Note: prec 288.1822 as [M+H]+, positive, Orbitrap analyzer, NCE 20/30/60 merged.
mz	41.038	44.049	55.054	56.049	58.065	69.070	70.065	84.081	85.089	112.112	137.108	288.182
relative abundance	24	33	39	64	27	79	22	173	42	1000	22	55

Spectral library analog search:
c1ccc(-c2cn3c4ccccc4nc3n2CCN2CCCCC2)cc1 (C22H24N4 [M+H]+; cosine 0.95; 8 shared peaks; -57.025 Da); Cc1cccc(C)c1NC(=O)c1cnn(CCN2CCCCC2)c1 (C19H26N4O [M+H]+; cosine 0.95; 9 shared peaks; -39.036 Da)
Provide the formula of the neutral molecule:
C15H21N5O
Which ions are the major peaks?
112.112 C7H14N+, 85.089 C5H11N+, 84.081 C5H10N+, 69.070 C5H9+, 56.049 C3H6N+
Precursor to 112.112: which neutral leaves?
C8H8N4O
Deduced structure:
OCc1cccc(-c2cn(CCN3CCCCC3)nn2)n1
